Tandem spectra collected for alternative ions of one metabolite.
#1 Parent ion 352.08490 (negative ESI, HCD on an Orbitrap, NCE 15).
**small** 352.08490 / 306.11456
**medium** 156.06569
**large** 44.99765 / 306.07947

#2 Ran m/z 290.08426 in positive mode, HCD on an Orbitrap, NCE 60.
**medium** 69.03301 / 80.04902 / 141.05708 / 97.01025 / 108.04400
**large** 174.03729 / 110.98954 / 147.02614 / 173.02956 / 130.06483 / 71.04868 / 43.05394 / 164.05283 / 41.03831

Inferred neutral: 307.0867 from 352.08490 as [M+HCOO]-, 307.0875 from 290.08426 as [M+H-H2O]+
FORMULA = C15H17NO4S
FRAGMENTS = from the [M+HCOO]- precursor, 306.07947 C15H16NO4S-
SMILES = O=C(NCC(O)c1ccc(-c2cccs2)o1)C1CCOC1
